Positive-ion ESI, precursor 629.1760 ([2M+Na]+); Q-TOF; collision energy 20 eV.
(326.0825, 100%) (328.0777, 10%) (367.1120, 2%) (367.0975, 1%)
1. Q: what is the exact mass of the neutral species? 303.0929
2. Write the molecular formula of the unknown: C16H17NO3S
3. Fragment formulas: 326.0825 C16H17NNaO3S+
